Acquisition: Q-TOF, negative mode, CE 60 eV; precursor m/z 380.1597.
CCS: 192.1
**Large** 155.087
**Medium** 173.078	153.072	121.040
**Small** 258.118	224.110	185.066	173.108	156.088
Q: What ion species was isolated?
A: [M-H]-
Q: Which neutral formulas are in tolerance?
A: C15H32N3O2PS2 (-1.0 ppm), C19H22F3N3O2 (+1.5 ppm), C14H28F4NO4P (-5.9 ppm), C10H26ClF2N7O4 (-8.7 ppm); 80 CHNOPSFCl formulas within 10 ppm
Q: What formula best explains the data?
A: C19H22F3N3O2
Q: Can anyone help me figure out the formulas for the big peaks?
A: 173.078 C12H10F-, 155.087 C12H11-, 121.040 C6H5N2O-
Q: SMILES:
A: Cc1cc(C)c(CC(C(=O)Nc2cc(C(N)=O)n(C)c2)C(F)(F)F)c(C)c1
